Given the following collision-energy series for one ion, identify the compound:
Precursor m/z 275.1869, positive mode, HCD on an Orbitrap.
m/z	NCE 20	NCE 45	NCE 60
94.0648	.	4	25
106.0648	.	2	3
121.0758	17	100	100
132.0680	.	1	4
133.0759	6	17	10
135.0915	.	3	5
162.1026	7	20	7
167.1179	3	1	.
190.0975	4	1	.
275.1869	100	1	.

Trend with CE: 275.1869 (C15H23N4O+) dominant early, 121.0758 (C7H9N2+) dominant late.
{"adduct": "[M+H]+", "formula": "C15H22N4O", "smiles": "Nc1ccnc2c1CN(CC(=O)NCC1CCC1)CC2", "name": "2-(4-amino-5,6,7,8-tetrahydro-1,6-naphthyridin-6-yl)-N-(cyclobutylmethyl)acetamide"}
